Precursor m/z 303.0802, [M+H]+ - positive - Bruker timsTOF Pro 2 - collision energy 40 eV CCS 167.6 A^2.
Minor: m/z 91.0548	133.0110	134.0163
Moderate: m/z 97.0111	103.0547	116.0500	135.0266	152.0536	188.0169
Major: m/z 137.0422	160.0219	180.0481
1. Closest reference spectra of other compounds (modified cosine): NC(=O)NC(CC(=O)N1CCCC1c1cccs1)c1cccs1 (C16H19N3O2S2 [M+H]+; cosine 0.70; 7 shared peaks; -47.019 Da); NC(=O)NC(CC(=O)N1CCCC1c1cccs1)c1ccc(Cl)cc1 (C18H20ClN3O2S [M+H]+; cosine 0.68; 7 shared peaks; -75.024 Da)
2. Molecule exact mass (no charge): 302.0725
3. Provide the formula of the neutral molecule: C15H14N2O3S
4. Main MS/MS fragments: 180.0481 C9H10NOS+, 160.0219 C9H6NS+, 137.0422 C8H9S+
5. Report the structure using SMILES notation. O=C(O)c1ccc(C(=O)N2CCCC2c2ccsc2)cn1
